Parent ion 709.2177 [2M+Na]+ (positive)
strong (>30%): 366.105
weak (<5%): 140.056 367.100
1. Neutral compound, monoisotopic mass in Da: 343.1144
2. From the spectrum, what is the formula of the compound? C15H16F3N3O3
3. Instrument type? Bruker timsTOF Pro 2
4. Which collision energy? 40 eV
5. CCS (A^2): 243.0
